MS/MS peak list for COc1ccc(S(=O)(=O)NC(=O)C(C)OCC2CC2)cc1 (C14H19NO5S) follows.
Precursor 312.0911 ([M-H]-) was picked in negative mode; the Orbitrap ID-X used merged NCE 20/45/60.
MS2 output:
Tall [>30%]: 312.091 [C14H18NO5S-] | Medium [5-30%]: 197.986 [C7H4NO4S-], 41.998 [CNO-], 118.029, 134.024, 171.012 [C7H7O3S-], 108.021 [C6H4O2-] | Short [<5%]: 63.962 [O2S-], 106.030 [C6H4NO-]
